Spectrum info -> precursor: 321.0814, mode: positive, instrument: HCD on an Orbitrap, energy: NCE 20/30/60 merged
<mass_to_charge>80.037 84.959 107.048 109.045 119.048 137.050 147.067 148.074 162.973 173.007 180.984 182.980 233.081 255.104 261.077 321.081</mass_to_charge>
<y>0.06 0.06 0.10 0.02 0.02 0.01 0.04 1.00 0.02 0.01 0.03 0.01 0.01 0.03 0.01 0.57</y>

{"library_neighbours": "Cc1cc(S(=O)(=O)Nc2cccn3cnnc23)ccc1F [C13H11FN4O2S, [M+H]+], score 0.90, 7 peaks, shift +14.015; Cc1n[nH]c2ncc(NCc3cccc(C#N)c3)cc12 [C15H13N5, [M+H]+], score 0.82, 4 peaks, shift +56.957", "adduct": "[M+H]+", "candidate_formulas": "C14H13FN4O2S (-0.6 ppm), C14H10F6N2 (-2.2 ppm), C16H14ClFN2O2 (+4.2 ppm); 40 CHNOPSFCl formulas within 5 ppm", "formula": "C14H13FN4O2S", "fragments": "148.074 C7H8N4+; 147.067 C7H7N4+", "name": "4-FLUORO-3-METHYL-N-{2-METHYL-[1,2,4]TRIAZOLO[1,5-A]PYRIDIN-8-YL}BENZENE-1-SULFONAMIDE", "smiles": "Cc1nc2c(NS(=O)(=O)c3ccc(F)c(C)c3)cccn2n1"}
